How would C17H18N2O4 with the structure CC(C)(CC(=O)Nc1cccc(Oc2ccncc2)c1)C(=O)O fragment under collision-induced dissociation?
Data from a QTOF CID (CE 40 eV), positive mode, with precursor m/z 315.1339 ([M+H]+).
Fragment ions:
STRONG (> 30 %): 170.0605 [C11H8NO+] / 185.0713 [C11H9N2O+] / 187.0870 [C11H11N2O+] / 213.0663 [C12H9N2O2+]
MEDIUM (5–30 %): 79.0420 [C5H5N+] / 96.0445 [C5H6NO+] / 142.0652 [C10H8N+] / 186.0785 / 198.0664 / 227.0819 [C13H11N2O2+] / 227.1181 [C14H15N2O+] / 267.0766 [C15H11N2O3+] / 269.1288 [C16H17N2O2+] / 297.1234 [C17H17N2O3+]
WEAK (≤ 5 %): 115.0543 / 150.0553 [C8H8NO2+] / 159.0921 [C10H11N2+] / 169.0764 [C11H9N2+] / 315.1337 [C17H19N2O4+]
